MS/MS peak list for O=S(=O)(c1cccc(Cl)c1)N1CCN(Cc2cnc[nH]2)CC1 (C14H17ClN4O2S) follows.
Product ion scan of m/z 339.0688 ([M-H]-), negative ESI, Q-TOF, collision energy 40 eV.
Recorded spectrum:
111.0003 | 5.2 [C6H4Cl-]
126.0111 | 2.7
174.9624 | 100.0 [C6H4ClO2S-]
189.9732 | 84.7 [C6H5ClNO2S-]
195.0670 | 2.2
259.0313 | 96.3 [C10H12ClN2O2S-]
CCS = 168.7
